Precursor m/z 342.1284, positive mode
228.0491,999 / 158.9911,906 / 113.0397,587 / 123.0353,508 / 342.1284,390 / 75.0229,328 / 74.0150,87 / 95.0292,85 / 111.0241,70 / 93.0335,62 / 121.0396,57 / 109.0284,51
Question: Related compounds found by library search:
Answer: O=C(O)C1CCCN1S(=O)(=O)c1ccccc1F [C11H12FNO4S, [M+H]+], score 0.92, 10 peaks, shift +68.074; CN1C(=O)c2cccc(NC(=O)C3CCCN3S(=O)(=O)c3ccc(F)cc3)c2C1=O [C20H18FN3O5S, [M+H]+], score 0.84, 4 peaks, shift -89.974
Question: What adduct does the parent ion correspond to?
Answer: [M+H]+
Question: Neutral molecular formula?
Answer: C15H20FN3O3S
Question: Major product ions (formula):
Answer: 228.0491 C10H11FNO2S+; 158.9911 C6H4FO2S+; 121.0396 C6H5N2O+; 95.0292 C6H4F+; 93.0335 C6H5O+; 75.0229 C6H3+
Question: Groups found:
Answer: amide, secondary amine, sulfonamide, benzene ring, piperazine, pyrrolidine, aryl fluoride
Question: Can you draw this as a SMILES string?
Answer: O=C(C1CCCN1S(=O)(=O)c1ccccc1F)N1CCNCC1
Question: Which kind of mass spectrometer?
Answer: Orbitrap ID-X, MSn scans merged into one pseudo-MS2
Question: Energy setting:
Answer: stepped or merged NCE 20/30/40/60
